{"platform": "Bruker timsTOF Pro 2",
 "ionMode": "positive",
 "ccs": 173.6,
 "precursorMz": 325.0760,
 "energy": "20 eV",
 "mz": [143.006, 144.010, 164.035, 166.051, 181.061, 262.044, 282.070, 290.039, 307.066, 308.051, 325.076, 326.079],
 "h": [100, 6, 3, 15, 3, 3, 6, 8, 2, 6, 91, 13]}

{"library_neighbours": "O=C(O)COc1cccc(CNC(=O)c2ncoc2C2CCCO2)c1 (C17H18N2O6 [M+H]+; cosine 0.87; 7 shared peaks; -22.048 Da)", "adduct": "[M+H]+", "candidate_formulas": "C15H14ClFN2O3 (+3.2 ppm), C9H15F3O9 (+5.9 ppm), C18H10F2N2O2 (-7.1 ppm); 94 CHNOPSFCl formulas within 10 ppm", "formula": "C15H14ClFN2O3", "fragments": "308.051 C15H12ClFNO3+; 290.039 C15H10ClFNO2+; 181.061 C8H9N2O3+; 166.051 C8H8NO3+; 143.006 C7H5ClF+", "neutral_losses": "H3N (ammonia) to 308.051", "smiles": "O=C(NCc1ccc(F)c(Cl)c1)c1ncoc1C1CCCO1"}
